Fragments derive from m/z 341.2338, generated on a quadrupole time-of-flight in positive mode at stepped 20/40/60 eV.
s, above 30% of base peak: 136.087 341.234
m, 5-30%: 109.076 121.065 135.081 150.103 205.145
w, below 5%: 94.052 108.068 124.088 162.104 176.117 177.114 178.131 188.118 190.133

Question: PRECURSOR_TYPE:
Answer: [M+H]+
Question: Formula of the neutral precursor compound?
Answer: C20H28N4O
Question: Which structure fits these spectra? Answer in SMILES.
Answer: CCc1cc(N2CCC(NCc3ccc(C)c(OC)c3)CC2)ncn1
Question: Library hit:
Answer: 1-(6-ethylpyrimidin-4-yl)-N-[(3-methoxy-4-methylphenyl)methyl]piperidin-4-amine
